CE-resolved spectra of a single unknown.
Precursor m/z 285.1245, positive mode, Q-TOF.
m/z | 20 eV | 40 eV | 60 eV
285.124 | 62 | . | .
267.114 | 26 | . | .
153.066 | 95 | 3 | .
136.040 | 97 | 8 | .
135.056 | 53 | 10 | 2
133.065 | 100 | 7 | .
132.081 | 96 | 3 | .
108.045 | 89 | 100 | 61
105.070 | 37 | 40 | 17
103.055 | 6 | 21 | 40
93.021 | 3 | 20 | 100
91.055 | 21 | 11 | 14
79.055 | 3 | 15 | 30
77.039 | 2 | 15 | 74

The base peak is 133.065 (C9H9O+) when the collision energy is low and 93.021 (C5H3NO+) when it is high.
Which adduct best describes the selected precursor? [M+H]+. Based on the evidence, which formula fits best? C16H16N2O3. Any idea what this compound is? 6-methoxy-N-(3-phenyloxetan-3-yl)pyridine-2-carboxamide. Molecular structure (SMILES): O(C)c1cccc(C(=O)NC2(c3ccccc3)COC2)n1.
